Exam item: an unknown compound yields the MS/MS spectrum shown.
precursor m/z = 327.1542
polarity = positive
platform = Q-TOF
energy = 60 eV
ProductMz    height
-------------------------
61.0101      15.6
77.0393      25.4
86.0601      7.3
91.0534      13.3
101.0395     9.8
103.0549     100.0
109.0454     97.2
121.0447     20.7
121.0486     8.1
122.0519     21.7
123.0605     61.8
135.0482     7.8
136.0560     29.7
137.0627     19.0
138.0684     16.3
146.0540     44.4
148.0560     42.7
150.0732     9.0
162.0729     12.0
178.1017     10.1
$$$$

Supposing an [M+H]+ ion, M works out to 327.1542 - 1.0073 = 326.1469 Da.
44 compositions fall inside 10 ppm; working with C16H23FN2O2S (+1.5 ppm; RDBE 6).
Annotated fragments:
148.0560 C9H7FN+, loss of C7H17NO2S
146.0540 C10H7F+, loss of C6H17N2O2S
136.0560 C8H7FN+, loss of C8H17NO2S
123.0605 C8H8F+, loss of C8H16N2O2S
122.0519 C8H7F+, loss of C8H17N2O2S
121.0447 C8H6F+, loss of C8H18N2O2S
109.0454 C7H6F+, loss of C9H18N2O2S; fluorobenzyl
Pieces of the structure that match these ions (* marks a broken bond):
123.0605 *CC(*)c1ccc(F)cc1
122.0519 *CC(*)c1ccc(F)cc1
121.0447 *CC(*)c1ccc(F)cc1
109.0454 *C(*)c1ccc(F)cc1
In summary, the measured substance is CSCCC(N)C(=O)N1CC(C)OC(c2ccc(F)cc2)C1, of composition C16H23FN2O2S.
